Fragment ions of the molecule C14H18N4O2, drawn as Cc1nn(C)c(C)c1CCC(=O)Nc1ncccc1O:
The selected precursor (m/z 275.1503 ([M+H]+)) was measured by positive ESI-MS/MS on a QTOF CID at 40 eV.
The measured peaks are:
#mass/charge,int,assignment
165.103,149,C9H13N2O+
123.093,1000,C7H11N2+
111.093,146,C6H11N2+
111.056,654,C5H7N2O+
94.030,51,C5H4NO+
93.046,38,C5H5N2+
CCS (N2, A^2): 156.3
